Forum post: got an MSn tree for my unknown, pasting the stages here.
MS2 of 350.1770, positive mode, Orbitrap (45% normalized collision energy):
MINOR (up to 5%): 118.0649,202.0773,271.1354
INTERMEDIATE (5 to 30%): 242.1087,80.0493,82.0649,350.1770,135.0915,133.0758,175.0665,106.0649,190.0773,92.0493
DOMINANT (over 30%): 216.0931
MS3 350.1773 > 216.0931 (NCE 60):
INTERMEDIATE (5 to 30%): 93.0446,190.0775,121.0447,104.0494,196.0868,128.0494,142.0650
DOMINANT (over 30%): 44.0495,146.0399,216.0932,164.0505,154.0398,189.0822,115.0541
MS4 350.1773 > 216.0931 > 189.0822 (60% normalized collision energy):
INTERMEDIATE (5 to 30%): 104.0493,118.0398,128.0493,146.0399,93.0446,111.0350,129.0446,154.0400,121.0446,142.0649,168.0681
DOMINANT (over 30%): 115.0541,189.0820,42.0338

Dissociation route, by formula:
C20H21FN5+ -(C8H10N2)-> C12H11FN3+ -(CHN)-> C11H10FN2+
ADDUCT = [M+H]+
FORMULA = C20H20FN5
SMILES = Fc1c(-c2ccccc2)ncnc1N1CCN(Cc2ccncc2)CC1
